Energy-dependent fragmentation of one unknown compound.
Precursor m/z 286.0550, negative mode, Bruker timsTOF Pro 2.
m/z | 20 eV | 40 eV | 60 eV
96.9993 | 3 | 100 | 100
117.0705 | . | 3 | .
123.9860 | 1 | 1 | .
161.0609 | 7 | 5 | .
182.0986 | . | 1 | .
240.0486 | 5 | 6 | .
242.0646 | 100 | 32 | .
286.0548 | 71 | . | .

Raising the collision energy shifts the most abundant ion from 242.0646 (C14H12NOS-) to 96.9993 (C4H3NS-).
Adduct: [M-H]-
Fragments: 242.0646 C14H12NOS-; 96.9993 C4H3NS-
Formula: C15H13NO3S
Name: 2-(2,3-dihydro-1H-indene-5-amido)thiophene-3-carboxylic acid
Smiles: O=C(Nc1sccc1C(=O)O)c1ccc2c(c1)CCC2
